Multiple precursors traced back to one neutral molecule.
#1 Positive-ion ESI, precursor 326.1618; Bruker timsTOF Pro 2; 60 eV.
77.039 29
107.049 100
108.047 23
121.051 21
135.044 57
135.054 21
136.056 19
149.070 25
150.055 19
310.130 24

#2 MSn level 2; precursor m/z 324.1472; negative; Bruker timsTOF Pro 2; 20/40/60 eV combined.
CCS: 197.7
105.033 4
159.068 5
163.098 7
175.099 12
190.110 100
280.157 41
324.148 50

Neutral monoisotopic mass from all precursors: 325.1545 from 326.1618 as [M+H]+; 325.1545 from 324.1472 as [M-H]-.
1. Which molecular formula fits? C17H19N5O2
2. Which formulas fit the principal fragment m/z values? from the [M+H]+ precursor, 310.130 C16H16N5O2+, 135.044 C8H7O2+, 121.051 C5H5N4+, 107.049 C7H7O+, 77.039 C6H5+
3. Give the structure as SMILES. CC(C)(C)c1nnc2ccc(NCc3ccc(C(=O)O)cc3)nn12
